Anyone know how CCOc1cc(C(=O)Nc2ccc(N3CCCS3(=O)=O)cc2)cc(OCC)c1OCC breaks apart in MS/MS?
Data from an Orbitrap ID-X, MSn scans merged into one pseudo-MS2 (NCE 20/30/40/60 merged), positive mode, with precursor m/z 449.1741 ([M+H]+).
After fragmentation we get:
mz_array = [237.1121, 209.0808, 183.1015, 153.0181, 109.0282, 81.0334, 79.0177, 53.0385]
intensity_array = [29, 61, 28, 59, 62, 100, 26, 35]
